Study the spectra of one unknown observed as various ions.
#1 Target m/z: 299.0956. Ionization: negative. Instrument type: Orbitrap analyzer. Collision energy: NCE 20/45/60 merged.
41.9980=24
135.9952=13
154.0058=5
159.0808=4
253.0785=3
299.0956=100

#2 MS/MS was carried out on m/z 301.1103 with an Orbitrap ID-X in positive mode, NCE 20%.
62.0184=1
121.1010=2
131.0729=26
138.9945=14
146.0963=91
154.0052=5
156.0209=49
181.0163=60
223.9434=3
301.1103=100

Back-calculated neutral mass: 300.1029 from 299.0956 as [M-H]-, 300.1030 from 301.1103 as [M+H]+.
Q: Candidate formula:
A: C17H17ClN2O
Q: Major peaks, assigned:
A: from the [M-H]- precursor, 154.0058 C7H5ClNO-, 135.9952 C7H3ClN-, 41.9980 CNO-
Q: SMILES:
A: Cc1cc(C)c(C=NNC(=O)c2cccc(Cl)c2)c(C)c1
